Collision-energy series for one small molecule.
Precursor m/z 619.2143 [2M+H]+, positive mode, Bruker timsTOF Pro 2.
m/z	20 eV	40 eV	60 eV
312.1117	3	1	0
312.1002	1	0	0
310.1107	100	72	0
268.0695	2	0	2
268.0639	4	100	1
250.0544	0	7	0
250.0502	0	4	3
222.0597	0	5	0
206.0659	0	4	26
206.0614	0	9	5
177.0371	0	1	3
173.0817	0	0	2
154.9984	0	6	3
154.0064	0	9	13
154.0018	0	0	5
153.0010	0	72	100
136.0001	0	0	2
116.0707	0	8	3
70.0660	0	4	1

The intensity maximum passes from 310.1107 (C15H20NO4S+) at low energy to 153.0010 (C7H5O2S+) at high energy.
{"fragments": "310.1107 C15H20NO4S+, 268.0639 C12H14NO4S+, 153.0010 C7H5O2S+", "formula": "C15H19NO4S", "smiles": "CC(C)S(=O)c1ccc(C(=O)N2CCCC2C(=O)O)cc1"}
